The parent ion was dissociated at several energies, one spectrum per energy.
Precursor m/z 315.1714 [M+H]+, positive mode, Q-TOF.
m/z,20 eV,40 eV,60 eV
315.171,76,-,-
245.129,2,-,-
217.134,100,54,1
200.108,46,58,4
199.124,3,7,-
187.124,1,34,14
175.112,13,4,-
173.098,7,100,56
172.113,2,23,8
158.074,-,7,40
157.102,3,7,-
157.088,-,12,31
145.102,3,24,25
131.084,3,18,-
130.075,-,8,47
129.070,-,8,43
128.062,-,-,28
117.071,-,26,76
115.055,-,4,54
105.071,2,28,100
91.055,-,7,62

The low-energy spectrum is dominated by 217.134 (C13H17N2O+), the high-energy spectrum by 105.071 (C8H9+).
FORMULA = C18H22N2O3
SMILES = Cc1ccc(C2(c3noc(C4CCCO4)n3)CCOCC2)cc1
